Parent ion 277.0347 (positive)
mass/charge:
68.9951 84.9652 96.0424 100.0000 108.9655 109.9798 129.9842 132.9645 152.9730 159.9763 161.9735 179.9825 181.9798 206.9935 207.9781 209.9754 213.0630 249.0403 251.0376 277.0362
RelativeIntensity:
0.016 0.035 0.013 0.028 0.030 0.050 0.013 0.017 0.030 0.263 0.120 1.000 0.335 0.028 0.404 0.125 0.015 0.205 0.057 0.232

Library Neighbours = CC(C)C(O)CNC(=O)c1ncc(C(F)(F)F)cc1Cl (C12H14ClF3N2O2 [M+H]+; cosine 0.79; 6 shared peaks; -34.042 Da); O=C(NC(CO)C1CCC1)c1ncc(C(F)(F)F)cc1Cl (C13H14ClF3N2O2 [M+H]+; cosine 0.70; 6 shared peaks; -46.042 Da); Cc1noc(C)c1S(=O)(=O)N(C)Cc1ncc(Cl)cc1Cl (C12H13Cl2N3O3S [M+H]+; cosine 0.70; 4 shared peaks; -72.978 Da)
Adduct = [M+H-CH3OH]+
Neutral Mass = 308.0539
Formula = C12H12ClF3N2O2
Precursor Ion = C11H9ClF3N2O+
Groups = amide; methoxy; pyridine; trifluoromethyl; aryl chloride
Smiles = COC1(C)CC1NC(=O)c1ncc(C(F)(F)F)cc1Cl
Instrument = Bruker timsTOF Pro 2
Collision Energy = stepped 20/40/60 eV
Ccs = 151.8
